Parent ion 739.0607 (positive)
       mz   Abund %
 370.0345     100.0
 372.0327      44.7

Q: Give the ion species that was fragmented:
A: [2M+H]+
Q: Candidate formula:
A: C16H16ClNO3S2
Q: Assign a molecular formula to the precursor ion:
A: C32H33Cl2N2O6S4+
Q: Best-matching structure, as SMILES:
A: C1CCCN(C(=O)c2ccc(S(C)(=O)=O)s2)c2ccc(Cl)cc21
Q: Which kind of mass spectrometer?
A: Bruker timsTOF Pro 2
Q: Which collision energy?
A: stepped 20/40/60 eV
Q: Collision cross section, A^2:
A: 243.2
